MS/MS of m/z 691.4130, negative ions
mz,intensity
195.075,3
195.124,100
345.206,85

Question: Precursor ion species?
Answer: [2M-H]-
Question: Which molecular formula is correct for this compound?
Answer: C17H26N6O2
Question: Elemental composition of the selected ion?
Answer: C34H51N12O4-
Question: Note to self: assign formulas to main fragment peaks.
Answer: 345.206 C17H25N6O2-, 195.124 C9H15N4O-
Question: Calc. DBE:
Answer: 8
Question: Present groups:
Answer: amide, pyrazole
Question: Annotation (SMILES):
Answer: Cc1n[nH]c(C2CCOC2CN(C)C(=O)Cc2c(C)nn(C)c2C)n1
Question: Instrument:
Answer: Bruker timsTOF Pro 2
Question: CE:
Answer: 40 eV
Question: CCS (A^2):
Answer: 258.7
